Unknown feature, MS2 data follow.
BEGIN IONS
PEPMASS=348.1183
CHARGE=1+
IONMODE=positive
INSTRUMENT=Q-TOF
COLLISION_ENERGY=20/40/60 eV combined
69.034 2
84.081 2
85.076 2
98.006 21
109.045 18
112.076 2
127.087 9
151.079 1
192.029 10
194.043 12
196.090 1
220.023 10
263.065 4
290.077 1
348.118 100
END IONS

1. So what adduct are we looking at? [M+H]+
2. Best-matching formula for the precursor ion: C17H19FN3O2S+
3. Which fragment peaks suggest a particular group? 109.045 = fluorobenzyl
4. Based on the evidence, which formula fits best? C17H18FN3O2S
5. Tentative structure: CC1(C)C(=O)NCCN1C(=O)c1cnc(Cc2ccc(F)cc2)s1
